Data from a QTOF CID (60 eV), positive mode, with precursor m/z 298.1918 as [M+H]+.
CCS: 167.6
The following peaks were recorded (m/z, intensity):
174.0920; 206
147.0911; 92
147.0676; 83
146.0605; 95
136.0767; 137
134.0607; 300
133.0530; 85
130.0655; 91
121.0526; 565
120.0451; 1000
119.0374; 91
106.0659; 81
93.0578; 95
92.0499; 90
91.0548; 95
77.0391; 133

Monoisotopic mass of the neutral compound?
297.1841
For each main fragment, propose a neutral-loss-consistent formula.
174.0920 C11H12NO+; 136.0767 C8H10NO+; 134.0607 C8H8NO+; 121.0526 C7H7NO+; 120.0451 C7H6NO+
Annotate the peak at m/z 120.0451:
C7H6NO+
Key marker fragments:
77.0391 = phenyl
Best-fit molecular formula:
C18H23N3O
SMILES:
C1(Nc2cc(C)ccn2)CCN(c2ccccc2OC)CC1
